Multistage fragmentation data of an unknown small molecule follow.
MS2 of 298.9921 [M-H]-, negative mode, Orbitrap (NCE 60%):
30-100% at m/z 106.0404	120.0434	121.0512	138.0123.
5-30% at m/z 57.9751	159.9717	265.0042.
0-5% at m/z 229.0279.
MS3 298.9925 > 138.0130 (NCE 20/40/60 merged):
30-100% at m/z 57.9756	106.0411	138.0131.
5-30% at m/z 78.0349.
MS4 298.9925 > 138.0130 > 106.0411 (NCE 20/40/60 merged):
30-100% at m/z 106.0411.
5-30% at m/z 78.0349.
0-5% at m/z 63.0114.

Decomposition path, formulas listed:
C11H9Cl2N4S- -(C6H5Cl2N)-> C5H4N3S- -(S)-> C5H4N3-
1. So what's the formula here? C11H10Cl2N4S
2. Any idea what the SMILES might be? Cc1cc2n(n1)SC(Nc1cc(Cl)ccc1Cl)N2
